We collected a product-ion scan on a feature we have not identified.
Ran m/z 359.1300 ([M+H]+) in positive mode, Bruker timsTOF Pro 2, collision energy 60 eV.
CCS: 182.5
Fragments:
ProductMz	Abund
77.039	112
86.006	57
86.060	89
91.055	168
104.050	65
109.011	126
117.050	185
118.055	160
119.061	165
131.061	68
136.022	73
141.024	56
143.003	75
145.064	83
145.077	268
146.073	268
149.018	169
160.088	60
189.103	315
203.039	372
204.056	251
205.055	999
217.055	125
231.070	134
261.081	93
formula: C16H18N6O2S
smiles: Cc1nc(CSc2nnc(N3CCOCC3)n2-c2ccccc2)no1
